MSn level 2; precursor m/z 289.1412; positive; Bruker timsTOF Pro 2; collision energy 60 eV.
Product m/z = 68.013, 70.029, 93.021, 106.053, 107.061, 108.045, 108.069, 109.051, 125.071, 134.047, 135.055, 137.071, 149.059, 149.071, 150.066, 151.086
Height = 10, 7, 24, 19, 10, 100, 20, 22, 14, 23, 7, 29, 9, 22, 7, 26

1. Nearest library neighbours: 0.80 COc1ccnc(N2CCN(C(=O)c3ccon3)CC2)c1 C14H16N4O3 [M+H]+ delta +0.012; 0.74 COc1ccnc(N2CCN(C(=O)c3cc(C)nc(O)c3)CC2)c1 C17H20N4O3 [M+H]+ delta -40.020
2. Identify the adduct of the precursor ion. [M+H]+
3. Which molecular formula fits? C13H16N6O2
4. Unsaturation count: 9
5. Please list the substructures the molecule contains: amide; methoxy; pyridine; piperazine
6. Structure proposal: c1cc(OC)cc(N2CCN(C(=O)c3c[nH]nn3)CC2)n1
7. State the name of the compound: 1-(4-methoxypyridin-2-yl)-4-(1H-1,2,3-triazole-4-carbonyl)piperazine
